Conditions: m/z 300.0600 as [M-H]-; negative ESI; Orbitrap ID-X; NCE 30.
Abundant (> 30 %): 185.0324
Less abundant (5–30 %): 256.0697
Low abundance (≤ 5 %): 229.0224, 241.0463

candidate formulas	C12H10F3N3O3 (-0.5 ppm), C8H9F2N9S (+1.0 ppm), C13H14F2NO3P (-2.2 ppm), C8H20N3O3PS2 (-3.6 ppm), C9H11F4N3O4 (-4.3 ppm); 25 CHNOPSFCl formulas within 5 ppm
formula	C12H10F3N3O3
neutral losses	CO2 (carbon dioxide) to 256.0697
groups	carboxylic acid; amide; pyridine; imidazole; trifluoromethyl
smiles	CC(NC(=O)c1ccn2cc(C(F)(F)F)nc2c1)C(=O)O
